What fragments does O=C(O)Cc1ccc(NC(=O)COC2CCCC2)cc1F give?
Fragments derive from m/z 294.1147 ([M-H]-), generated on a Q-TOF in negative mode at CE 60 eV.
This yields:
78.034 / 15%, 81.035 / 13%, 83.050 / 6%, 95.031 / 22%, 102.033 / 14%, 102.037 / 28%, 104.048 / 14%, 104.051 / 10%, 116.048 / 50%, 120.045 / 19%, 124.054 / 17%, 144.044 / 100%, 148.043 / 21%, 160.039 / 25%, 163.038 / 22%, 163.046 / 10%
